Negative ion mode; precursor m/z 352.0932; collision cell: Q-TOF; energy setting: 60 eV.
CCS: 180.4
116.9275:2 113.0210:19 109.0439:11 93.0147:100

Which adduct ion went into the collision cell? [M-H]-
Which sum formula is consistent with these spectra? C16H17F2N3O2S
Which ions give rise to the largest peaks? 113.0210 C6H3F2-; 93.0147 C6H2F-
Chemical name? 2,6-difluoro-N-[1-(pyridin-2-yl)piperidin-4-yl]benzene-1-sulfonamide
Top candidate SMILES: O=S(=O)(NC1CCN(c2ccccn2)CC1)c1c(F)cccc1F
